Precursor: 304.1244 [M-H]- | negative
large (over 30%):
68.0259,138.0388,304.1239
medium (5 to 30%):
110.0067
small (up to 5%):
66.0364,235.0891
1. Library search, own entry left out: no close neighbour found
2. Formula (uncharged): C14H19N5OS
3. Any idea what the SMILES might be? CC(NC(=O)CCn1cncn1)c1nc2c(s1)CCCC2
4. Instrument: Bruker timsTOF Pro 2
5. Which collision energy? 20/40/60 eV combined
6. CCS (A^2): 178.6
